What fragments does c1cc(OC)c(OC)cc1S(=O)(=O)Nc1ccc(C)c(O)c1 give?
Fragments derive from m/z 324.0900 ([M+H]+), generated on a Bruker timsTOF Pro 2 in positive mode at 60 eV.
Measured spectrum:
  77.039,7
  80.051,2
  93.033,2
  94.065,21
  104.050,4
  105.057,2
  106.064,7
  107.051,2
  109.048,2
  121.030,2
  122.061,100
  123.072,7
